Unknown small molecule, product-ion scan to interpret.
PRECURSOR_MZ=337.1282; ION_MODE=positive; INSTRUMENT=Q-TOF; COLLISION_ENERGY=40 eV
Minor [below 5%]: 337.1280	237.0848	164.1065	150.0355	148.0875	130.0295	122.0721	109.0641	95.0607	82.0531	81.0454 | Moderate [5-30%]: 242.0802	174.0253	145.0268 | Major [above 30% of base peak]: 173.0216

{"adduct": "[M+H]+", "formula": "C16H15F3N4O", "smiles": "O=C(c1ccccc1C(F)(F)F)N1CCN(c2cnccn2)CC1"}
